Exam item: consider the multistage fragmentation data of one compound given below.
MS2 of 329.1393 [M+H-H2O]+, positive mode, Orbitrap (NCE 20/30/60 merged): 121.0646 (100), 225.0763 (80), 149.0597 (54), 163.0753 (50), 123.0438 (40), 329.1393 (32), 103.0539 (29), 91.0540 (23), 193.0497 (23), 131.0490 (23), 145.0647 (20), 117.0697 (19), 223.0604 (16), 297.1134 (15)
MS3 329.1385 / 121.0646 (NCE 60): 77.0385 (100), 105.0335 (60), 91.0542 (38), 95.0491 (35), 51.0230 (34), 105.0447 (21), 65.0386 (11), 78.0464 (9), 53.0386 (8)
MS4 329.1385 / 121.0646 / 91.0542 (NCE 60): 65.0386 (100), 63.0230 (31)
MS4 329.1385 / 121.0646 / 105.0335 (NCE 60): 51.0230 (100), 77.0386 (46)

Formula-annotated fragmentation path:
C19H21O5+, minus C11H12O4 gives C8H9O+, minus CH2O gives C7H7+
C19H21O5+, minus C11H12O4 gives C8H9O+, minus CH4 gives C7H5O+
Best-fit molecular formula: C19H22O6. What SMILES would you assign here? O=C(CCc1ccc(O)c(O)c1)CCC(O)Cc1ccc(O)c(O)c1.
